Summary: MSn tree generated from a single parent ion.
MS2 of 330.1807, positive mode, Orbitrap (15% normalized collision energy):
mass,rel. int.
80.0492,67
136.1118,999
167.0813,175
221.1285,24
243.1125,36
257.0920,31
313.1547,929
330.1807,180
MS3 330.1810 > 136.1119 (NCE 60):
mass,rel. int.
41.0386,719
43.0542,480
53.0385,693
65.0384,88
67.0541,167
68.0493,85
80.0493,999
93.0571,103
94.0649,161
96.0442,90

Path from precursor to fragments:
C18H24N3O3+ -(C9H10N2O3)-> C9H14N+
Which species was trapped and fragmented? [M+H]+
What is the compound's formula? C18H23N3O3
SMILES: COc1ccc(C(N)=O)cc1NC(=O)C(CC(C)C)n1cccc1
